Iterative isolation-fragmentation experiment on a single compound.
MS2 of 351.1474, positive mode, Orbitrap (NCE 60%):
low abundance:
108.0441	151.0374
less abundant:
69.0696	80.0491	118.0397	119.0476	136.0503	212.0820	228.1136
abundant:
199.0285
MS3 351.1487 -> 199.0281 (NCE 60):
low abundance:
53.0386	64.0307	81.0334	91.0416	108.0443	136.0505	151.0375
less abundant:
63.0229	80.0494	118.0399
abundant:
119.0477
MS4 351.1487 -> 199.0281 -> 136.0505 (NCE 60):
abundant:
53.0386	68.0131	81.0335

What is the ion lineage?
C16H23N4O3S+ -(C10H16O)-> C6H7N4O2S+
Question: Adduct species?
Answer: [M+H]+
Question: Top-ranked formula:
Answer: C16H22N4O3S
Question: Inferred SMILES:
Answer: CC1(C)CCCCC1CC(=O)NS(=O)(=O)c1ccc2n[nH]nc2c1
